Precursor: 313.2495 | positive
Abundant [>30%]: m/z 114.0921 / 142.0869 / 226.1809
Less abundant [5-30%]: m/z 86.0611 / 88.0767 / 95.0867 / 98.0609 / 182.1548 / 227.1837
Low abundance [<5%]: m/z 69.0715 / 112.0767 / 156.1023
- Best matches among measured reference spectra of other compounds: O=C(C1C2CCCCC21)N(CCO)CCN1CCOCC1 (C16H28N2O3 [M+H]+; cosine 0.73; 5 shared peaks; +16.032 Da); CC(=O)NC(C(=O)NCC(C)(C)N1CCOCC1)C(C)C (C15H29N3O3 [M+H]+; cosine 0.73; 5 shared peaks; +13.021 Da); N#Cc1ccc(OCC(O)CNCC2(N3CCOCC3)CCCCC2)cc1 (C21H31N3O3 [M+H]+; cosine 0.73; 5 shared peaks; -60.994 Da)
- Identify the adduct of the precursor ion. [M+H]+
- What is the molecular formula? C17H32N2O3
- Can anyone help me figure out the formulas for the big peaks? 226.1809 C13H24NO2+; 182.1548 C11H20NO+; 142.0869 C7H12NO2+; 114.0921 C6H12NO+; 98.0609 C5H8NO+; 95.0867 C7H11+; 88.0767 C4H10NO+; 86.0611 C4H8NO+
- Propose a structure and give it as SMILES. CC1(C)CCCCC1C(=O)N(CCO)CCN1CCOCC1
- Which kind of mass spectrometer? Bruker timsTOF Pro 2
- CE: 60 eV
- CCS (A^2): 175.9
